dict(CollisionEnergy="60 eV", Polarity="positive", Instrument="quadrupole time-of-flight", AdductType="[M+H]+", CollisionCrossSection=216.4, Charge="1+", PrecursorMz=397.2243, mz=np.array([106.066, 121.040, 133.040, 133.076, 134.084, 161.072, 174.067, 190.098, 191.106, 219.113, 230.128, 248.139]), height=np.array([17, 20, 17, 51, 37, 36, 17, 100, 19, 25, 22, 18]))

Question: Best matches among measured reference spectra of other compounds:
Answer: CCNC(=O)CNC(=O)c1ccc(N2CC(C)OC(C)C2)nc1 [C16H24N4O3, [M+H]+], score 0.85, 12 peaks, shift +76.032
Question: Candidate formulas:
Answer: C17H31F3N4OS (-0.1 ppm), C14H30ClFN8O2 (+1.5 ppm), C22H28N4O3 (+2.2 ppm), C18H33FO8 (+2.7 ppm); 63 CHNOPSFCl formulas within 10 ppm
Question: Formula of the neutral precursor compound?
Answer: C22H28N4O3
Question: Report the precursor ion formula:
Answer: C22H29N4O3+
Question: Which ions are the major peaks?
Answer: 248.139 C13H18N3O2+, 230.128 C13H16N3O+, 219.113 C12H15N2O2+, 190.098 C10H12N3O+, 161.072 C9H9N2O+, 134.084 C8H10N2+, 133.076 C8H9N2+, 121.040 C6H5N2O+
Question: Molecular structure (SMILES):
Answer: c1(CC)ccccc1NC(=O)CNC(=O)c1ccc(N2CC(C)OC(C)C2)nc1
